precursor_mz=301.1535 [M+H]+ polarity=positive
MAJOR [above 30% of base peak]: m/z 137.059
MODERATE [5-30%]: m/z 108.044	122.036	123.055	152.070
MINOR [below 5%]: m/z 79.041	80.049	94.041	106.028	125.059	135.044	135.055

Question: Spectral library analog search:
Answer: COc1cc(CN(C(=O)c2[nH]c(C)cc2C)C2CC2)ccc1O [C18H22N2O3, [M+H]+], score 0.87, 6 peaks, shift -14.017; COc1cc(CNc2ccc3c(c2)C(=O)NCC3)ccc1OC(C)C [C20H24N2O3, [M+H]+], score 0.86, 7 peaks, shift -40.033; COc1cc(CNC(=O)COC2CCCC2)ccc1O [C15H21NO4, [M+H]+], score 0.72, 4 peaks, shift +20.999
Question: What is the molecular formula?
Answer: C17H20N2O3
Question: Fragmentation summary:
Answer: 137.059 C8H9O2+, 123.055 C6H7N2O+, 122.036 C7H6O2+
Question: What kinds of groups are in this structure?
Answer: amide; methoxy; benzene ring; pyridine
Question: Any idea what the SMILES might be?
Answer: CCCOc1ccc(CNC(=O)c2cccnc2)cc1OC
Question: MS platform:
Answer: Orbitrap ID-X
Question: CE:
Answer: 60% (normalized)
